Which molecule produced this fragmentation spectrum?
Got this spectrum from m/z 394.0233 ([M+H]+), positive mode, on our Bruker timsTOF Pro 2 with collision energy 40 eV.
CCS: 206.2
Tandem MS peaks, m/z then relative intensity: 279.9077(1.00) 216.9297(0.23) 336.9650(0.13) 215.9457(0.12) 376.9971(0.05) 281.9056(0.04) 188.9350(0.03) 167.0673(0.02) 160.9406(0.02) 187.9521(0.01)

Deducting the [M+H]+ adduct from the precursor gives 394.0233 - 1.0073 = 393.0160 Da.
The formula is C13H17BrFN3O3S (+0.6 ppm, RDBE 6).
The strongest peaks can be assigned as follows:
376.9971 C13H15BrFN2O3S+, loss of ammonia (H3N)
336.9650 C10H11BrFN2O3S+, loss of C3H7N
279.9077 C7H4BrFNO3S+, loss of C6H14N2
215.9457 C7H4BrFNO+, loss of C6H14N2O2S
Cleaved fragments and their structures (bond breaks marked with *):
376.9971 *S(=O)(=O)c1cc(F)cc(C(=O)N2CC(C)NC(C)C2)c1Br
279.9077 *C(=O)c1cc(F)cc(S(N)(=O)=O)c1Br
Identified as O=S(N)(=O)c1cc(F)cc(C(=O)N2CC(C)NC(C)C2)c1Br (molecular formula C13H17BrFN3O3S).
